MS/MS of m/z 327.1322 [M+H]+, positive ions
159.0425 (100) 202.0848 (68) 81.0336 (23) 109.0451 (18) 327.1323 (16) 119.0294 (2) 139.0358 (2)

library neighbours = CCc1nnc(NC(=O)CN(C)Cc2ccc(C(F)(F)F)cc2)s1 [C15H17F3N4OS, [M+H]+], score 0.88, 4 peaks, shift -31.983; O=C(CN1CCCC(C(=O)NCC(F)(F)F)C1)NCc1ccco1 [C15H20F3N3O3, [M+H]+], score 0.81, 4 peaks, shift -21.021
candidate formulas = C16H17F3N2O2 (+2.2 ppm), C19H16F2N2O (+5.7 ppm), C11H18N8O2S (-7.4 ppm), C11H15F5N6 (-8.9 ppm); 54 CHNOPSFCl formulas within 10 ppm
formula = C16H17F3N2O2
fragments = 202.0848 C10H11F3N+; 159.0425 C8H6F3+; 109.0451 C7H6F+; 81.0336 C5H5O+
smiles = C(F)(F)(F)c1ccc(CN(C)CC(=O)NCc2ccco2)cc1
name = N-[(furan-2-yl)methyl]-2-[methyl({[4-(trifluoromethyl)phenyl]methyl})amino]acetamide
instrument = Bruker timsTOF Pro 2
collision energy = 20/40/60 eV combined
ccs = 175.7
